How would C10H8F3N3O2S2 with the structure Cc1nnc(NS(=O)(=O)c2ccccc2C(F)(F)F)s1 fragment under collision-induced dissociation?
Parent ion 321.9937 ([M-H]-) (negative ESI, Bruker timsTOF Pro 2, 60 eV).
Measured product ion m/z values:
> 30 %: [145.027 [C7H4F3-]]
5–30 %: [185.034,103.968,125.015,248.994,165.027,161.022]
≤ 5 %: [98.004,74.003]
CCS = 159.6
